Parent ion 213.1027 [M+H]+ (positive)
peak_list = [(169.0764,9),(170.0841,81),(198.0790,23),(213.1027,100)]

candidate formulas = C5H14ClFN6 (+0.8 ppm), C13H12N2O (+2.2 ppm), C10H13FN2O2 (-3.2 ppm)
formula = C13H12N2O
class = Harmala alkaloids
smiles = COc1ccc2c(c1)[nH]c1c(C)nccc12
name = Harmine
instrument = Orbitrap ID-X
collision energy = stepped or merged NCE 20/60
